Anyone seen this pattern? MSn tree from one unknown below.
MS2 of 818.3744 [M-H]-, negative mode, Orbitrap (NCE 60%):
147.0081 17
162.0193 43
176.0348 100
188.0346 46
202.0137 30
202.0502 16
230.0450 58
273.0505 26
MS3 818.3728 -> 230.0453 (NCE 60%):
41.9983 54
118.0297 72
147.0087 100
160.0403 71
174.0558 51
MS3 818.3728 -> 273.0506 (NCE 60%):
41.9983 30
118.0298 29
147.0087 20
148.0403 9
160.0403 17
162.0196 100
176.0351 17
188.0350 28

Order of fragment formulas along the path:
C42H48N11O7- -(C30H40N10O3)-> C12H8NO4-
C42H48N11O7- -(C29H39N9O2)-> C13H9N2O5-
formula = C42H49N11O7
name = BSJ-04-132
smiles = CN(C)C(=O)c1cc2cnc(Nc3ccc(N4CCN(CCCCNC(=O)COc5cccc6c5C(=O)N(C5CCC(=O)NC5=O)C6=O)CC4)cn3)nc2n1C1CCCC1
